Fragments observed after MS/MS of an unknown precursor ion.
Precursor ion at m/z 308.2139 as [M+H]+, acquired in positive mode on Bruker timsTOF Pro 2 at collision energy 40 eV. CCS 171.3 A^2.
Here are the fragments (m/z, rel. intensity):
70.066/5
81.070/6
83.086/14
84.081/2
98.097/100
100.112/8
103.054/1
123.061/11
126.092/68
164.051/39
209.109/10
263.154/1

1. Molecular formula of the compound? C17H26FN3O
2. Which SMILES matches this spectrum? CC1CCCCN1C(=O)NCc1ccc(F)c(CN(C)C)c1
